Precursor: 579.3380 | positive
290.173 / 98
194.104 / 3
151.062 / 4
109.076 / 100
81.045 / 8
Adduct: [2M+H]+
Formula: C13H19N7O
Fragments: 290.173 C13H20N7O+; 109.076 C6H9N2+; 81.045 C4H5N2+
Smiles: CCn1cc(CN(C)C(=O)c2nc3n(n2)CCCN3)cn1
Instrument: Bruker timsTOF Pro 2
Collision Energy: stepped 20/40/60 eV
Ccs: 236.8
